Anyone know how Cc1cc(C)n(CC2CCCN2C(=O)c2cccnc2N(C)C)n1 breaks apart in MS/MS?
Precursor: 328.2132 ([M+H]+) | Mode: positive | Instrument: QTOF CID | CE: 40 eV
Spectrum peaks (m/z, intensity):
STRONG (> 30 %): 149.072 [C8H9N2O+]
MEDIUM (5–30 %): 121.077 [C7H9N2+]; 135.093 [C8H11N2+]; 232.145 [C13H18N3O+]
WEAK (≤ 5 %): 78.034 [C5H4N+]; 80.050 [C5H6N+]; 92.050 [C6H6N+]; 94.066 [C6H8N+]
Ion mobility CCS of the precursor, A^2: 175.7
